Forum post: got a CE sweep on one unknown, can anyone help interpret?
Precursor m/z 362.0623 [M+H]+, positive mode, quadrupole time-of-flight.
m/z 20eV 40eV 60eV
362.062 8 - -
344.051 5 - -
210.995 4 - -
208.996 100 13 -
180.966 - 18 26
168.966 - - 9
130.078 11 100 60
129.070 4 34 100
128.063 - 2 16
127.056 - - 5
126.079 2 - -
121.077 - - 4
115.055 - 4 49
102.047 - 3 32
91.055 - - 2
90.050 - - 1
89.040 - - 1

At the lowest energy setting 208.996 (C10H10Br+) is the base peak; at the highest, 129.070 (C10H9+) is.
Fragments	208.996 C10H10Br+; 180.966 C8H6Br+; 130.078 C10H10+; 129.070 C10H9+; 128.063 C10H8+
Formula	C15H16BrN5O
Smiles	O=C(NC1(c2nnn[nH]2)CC1)C1(c2cccc(Br)c2)CCC1
Name	1-(3-bromophenyl)-N-[1-(1H-1,2,3,4-tetrazol-5-yl)cyclopropyl]cyclobutane-1-carboxamide
